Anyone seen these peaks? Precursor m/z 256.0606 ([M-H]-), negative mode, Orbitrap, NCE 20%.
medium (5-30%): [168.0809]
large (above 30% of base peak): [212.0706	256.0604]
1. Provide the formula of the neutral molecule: C14H11NO4
2. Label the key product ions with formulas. 212.0706 C13H10NO2-; 168.0809 C12H10N-
3. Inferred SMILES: O=C(O)c1ccc(Nc2ccc(C(=O)O)cc2)cc1
4. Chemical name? 4,4'-Iminodibenzoic acid
